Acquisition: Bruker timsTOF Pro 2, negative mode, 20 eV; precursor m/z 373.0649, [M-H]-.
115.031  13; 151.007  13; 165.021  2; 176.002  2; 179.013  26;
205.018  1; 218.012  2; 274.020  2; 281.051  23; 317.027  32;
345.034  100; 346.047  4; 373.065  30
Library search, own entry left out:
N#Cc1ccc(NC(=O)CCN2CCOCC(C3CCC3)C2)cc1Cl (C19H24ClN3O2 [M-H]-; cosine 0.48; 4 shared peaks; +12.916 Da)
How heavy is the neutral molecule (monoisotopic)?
374.0717
Chemical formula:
C16H15ClN6OS
Fragmentation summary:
345.034 C14H10ClN6OS-, 179.013 C7H4ClN4-
What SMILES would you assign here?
Cc1csc(C2(NC(=O)c3ccc(-n4cnnn4)cc3Cl)CCC2)n1
